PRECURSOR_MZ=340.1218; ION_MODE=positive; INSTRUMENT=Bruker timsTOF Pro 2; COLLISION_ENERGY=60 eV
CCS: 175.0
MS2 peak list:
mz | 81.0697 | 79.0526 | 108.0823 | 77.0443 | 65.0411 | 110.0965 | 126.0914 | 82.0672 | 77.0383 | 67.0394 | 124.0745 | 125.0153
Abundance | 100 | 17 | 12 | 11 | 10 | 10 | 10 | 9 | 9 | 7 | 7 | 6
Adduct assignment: [M+H]+. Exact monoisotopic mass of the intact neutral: 339.1140. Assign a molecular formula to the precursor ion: C16H22NO5S+. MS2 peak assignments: 126.0914 C7H12NO+; 110.0965 C7H12N+; 108.0823 C7H10N+; 81.0697 C6H9+; 79.0526 C6H7+. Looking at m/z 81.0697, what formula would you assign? C6H9+. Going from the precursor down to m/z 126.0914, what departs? C9H10O4S. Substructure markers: 77.0383 = phenyl. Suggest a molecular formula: C16H21NO5S. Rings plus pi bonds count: 7. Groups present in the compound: carboxylic acid; sulfonamide; benzene ring; morpholine. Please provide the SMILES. Cc1ccc(S(=O)(=O)N2CCOC(C)(C3CC3)C2)cc1C(=O)O. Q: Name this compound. 5-[(2-cyclopropyl-2-methylmorpholin-4-yl)sulfonyl]-2-methylbenzoic acid.
